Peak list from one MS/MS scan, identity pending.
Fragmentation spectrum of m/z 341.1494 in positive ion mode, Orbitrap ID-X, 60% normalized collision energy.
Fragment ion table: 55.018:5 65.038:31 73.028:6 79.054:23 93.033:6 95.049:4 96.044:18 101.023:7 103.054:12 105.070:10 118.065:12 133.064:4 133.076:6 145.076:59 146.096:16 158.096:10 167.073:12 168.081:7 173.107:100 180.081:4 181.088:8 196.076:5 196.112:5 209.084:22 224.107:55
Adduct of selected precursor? [M+H]+. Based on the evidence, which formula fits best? C19H20N2O4. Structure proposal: CCc1ccc(C2CC(c3ccco3)=NN2C(=O)CCC(=O)O)cc1.
